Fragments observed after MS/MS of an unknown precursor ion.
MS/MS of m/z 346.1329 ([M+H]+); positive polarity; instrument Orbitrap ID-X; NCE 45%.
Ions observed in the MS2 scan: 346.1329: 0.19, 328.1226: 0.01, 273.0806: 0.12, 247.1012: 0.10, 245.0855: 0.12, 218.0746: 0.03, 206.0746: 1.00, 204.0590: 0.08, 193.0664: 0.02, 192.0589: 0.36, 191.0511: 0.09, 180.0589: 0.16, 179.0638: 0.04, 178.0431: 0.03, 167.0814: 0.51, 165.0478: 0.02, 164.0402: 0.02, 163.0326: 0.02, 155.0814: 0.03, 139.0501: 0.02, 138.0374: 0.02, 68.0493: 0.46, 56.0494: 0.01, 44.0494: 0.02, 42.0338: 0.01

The [M+H]+ assignment implies a neutral mass of 346.1329 - 1.0073 = 345.1256 Da.
Formula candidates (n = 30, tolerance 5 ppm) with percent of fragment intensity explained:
C15H21ClFN3O3 +0.2 ppm, 99%
C14H21FN3O4P +0.7 ppm, 98%
C16H19N5O2S -0.9 ppm, 100%
C13H17F2N5O4 +2.2 ppm, 96%
Going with C16H19N5O2S here - most fragments fit it, -0.9 ppm off, RDBE 10.
Peak-by-peak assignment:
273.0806 C13H13N4OS+, loss of C3H7NO
247.1012 C12H15N4S+, loss of C4H5NO2
245.0855 C12H13N4S+, loss of C4H7NO2
206.0746 C10H12N3S+, loss of C6H8N2O2
192.0589 C9H10N3S+, loss of C7H10N2O2
191.0511 C9H9N3S+, loss of C7H11N2O2
180.0589 C8H10N3S+, loss of C8H10N2O2
167.0814 C8H11N2O2+, loss of C8H9N3S
68.0493 C4H6N+, loss of C12H14N4O2S
Output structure CCc1cc2c(N3CCN4C(=O)N(CC)C(=O)C4C3)ncnc2s1, formula C16H19N5O2S.
